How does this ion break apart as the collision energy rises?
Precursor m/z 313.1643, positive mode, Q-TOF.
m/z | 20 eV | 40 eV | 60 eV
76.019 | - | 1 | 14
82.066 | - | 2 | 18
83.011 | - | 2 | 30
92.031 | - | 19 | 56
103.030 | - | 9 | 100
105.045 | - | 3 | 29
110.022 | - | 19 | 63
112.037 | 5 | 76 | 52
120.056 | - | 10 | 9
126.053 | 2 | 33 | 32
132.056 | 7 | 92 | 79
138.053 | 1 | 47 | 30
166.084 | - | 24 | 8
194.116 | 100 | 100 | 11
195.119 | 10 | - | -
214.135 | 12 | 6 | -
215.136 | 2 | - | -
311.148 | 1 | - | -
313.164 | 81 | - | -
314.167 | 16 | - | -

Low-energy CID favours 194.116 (C9H15F3N+), whereas high-energy CID favours 103.030 (C6H3N2+).
Q: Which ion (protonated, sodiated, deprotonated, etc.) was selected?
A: [M+H]+
Q: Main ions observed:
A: 214.135 C13H16N3+; 194.116 C9H15F3N+; 166.084 C7H11F3N+; 138.053 C5H7F3N+; 132.056 C7H6N3+; 126.053 C4H7F3N+; 112.037 C3H5F3N+; 110.022 C3H3F3N+
Q: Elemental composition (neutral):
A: C15H19F3N4
Q: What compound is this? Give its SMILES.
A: c1(NCCC2CCN(CC(F)(F)F)CC2)ccc(C#N)cn1
